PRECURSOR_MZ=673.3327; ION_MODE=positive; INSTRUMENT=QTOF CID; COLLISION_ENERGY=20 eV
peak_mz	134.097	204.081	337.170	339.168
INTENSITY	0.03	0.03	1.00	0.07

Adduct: [2M+H]+
Formula: C16H24N4O2S
Fragments: 337.170 C16H25N4O2S+; 134.097 C9H12N+
Smiles: CC(C)C(c1cccnc1)N(C)S(=O)(=O)c1cn(C(C)C)cn1
